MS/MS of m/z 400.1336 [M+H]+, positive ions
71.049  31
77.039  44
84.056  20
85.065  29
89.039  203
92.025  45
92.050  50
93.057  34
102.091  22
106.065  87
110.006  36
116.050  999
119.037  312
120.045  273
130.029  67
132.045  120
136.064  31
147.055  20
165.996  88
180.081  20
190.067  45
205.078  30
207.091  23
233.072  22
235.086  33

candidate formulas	C13H25ClF3NO7 (-2.1 ppm), C20H21N3O4S (+2.6 ppm), C18H18FN7OS (-3.6 ppm), C15H28Cl2N3O3P (+4.5 ppm), C10H23F2N3O11 (-9.4 ppm); 150 CHNOPSFCl formulas within 10 ppm
formula	C20H21N3O4S
precursor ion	C20H22N3O4S+
diagnostic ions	77.039 = phenyl
smiles	N#Cc1ccc(CS(=O)(=O)Nc2ccccc2C(=O)NCC2CCCO2)cc1
name	2-[(4-cyanophenyl)methanesulfonamido]-N-[(oxolan-2-yl)methyl]benzamide
instrument	Bruker timsTOF Pro 2
collision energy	60 eV
ccs	194.2
